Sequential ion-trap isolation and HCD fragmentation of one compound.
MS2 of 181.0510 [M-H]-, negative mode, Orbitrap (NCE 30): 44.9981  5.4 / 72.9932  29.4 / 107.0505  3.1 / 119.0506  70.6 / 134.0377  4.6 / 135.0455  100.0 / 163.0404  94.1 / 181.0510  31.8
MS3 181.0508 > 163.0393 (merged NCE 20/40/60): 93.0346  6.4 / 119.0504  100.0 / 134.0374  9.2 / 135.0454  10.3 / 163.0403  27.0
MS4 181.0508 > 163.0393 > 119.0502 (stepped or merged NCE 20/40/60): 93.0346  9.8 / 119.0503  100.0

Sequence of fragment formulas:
C9H9O4- -(H2O)-> C9H7O3- -(CO2)-> C8H7O-
formula: C9H10O4
class: Phenylpropanoids and polyketides / Phenylpropanoic acids
smiles: O=C(O)C(O)Cc1ccc(O)cc1
name: (+-)-3-(4-Hydroxyphenyl)lactic acid
